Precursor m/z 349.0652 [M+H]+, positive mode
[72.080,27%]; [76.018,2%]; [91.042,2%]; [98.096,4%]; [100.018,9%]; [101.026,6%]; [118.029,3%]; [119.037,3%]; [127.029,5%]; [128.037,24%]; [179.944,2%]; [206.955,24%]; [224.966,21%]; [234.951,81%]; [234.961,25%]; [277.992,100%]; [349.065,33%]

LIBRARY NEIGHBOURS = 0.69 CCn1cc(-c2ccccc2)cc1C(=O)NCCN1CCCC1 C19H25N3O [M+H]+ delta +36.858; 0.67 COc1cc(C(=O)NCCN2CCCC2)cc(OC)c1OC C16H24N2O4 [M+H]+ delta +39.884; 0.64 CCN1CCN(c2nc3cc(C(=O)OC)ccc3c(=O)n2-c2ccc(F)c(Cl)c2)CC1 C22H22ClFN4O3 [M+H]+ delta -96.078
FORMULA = C15H17BrN4O
RDBE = 9
SMILES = C1CCN(CCNC(=O)c2cc(Br)c3nccnc3c2)C1
INSTRUMENT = Orbitrap ID-X, MSn scans merged into one pseudo-MS2
COLLISION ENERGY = NCE 20/30/40/60 merged
